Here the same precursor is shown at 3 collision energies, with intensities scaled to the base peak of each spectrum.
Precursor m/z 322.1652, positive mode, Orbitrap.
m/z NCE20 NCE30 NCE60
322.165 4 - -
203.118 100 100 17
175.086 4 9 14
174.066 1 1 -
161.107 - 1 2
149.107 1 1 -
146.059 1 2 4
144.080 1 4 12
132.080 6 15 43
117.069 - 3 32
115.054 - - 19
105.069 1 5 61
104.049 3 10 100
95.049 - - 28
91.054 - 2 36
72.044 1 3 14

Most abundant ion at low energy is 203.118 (C12H15N2O+); at high energy it is 104.049 (C7H6N+).
Which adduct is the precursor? [M+H]+. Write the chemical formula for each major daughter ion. 203.118 C12H15N2O+; 175.086 C10H11N2O+; 132.080 C9H10N+; 117.069 C9H9+; 115.054 C9H7+; 104.049 C7H6N+; 72.044 C3H6NO+. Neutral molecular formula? C18H19N5O. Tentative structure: CCC(=NNC(=O)CCn1nnc2ccccc21)c1ccccc1.
